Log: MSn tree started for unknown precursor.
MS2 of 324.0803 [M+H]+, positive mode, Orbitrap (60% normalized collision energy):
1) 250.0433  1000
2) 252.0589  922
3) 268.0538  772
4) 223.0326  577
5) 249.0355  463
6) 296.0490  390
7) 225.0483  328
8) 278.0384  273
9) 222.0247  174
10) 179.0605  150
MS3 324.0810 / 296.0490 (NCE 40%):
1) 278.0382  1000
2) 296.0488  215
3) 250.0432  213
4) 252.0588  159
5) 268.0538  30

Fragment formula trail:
C17H14N3O2S+, minus C2H4 gives C15H10N3O2S+
{"formula": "C17H13N3O2S", "smiles": "CCOC(=O)c1sc2nccc3c2c1N=CN3c1ccccc1"}
